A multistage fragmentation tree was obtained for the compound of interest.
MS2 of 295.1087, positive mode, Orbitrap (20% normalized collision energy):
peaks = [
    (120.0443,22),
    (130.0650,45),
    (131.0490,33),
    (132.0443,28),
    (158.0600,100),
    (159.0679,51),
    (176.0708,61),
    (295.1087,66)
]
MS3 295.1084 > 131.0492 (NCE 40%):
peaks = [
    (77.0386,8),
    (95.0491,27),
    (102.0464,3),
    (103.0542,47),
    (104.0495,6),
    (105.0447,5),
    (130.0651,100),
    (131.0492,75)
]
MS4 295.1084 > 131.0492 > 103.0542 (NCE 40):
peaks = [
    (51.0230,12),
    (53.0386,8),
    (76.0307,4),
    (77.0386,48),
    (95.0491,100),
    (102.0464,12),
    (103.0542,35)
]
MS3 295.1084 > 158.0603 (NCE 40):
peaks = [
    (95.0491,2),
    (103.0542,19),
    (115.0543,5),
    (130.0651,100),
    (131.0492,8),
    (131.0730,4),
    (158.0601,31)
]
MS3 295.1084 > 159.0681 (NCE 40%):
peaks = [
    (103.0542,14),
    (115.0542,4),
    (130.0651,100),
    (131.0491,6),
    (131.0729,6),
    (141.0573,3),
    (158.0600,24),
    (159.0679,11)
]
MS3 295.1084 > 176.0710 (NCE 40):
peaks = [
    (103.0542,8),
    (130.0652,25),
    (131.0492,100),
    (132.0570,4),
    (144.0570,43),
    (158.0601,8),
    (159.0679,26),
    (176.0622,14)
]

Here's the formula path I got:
C17H15N2O3+ -(C8H8N2O2)-> C9H7O+ -(CO)-> C8H7+
C17H15N2O3+ -(C7H7NO2)-> C10H8NO+
C17H15N2O3+ -(C7H6NO2)-> C10H9NO+
C17H15N2O3+ -(C7H5NO)-> C10H10NO2+
Question: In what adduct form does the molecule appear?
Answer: [M+H]+
Question: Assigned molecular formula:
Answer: C17H14N2O3
Question: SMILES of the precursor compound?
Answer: O=C(Nc1ccccc1)C12CC1C(=NO)c1ccccc1O2
Question: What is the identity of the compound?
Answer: PHCCC
